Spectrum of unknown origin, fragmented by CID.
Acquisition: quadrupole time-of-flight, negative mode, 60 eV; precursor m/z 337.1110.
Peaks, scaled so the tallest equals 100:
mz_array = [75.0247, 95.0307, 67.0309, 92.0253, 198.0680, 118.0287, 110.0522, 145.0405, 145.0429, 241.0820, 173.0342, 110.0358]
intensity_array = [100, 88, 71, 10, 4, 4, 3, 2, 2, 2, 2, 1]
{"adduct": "[M-H]-", "formula": "C18H15FN4O2", "groups": "amide; benzene ring; pyrazole; aryl fluoride", "smiles": "O=C(NCc1cccc(NC(=O)c2cccc(F)c2)c1)c1cn[nH]c1"}
